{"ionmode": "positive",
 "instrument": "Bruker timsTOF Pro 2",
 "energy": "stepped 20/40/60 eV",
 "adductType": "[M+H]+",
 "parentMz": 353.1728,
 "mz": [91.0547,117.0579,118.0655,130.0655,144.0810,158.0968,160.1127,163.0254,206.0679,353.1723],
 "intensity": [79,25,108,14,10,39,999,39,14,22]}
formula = C18H20N6O2
groups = amide; aniline nitrogen; benzene ring; pyrrolidine; pyrazole; pyrimidine
smiles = CN(Cc1ccccc1N1CCCC1)C(=O)c1n[nH]c2c(=O)[nH]cnc12
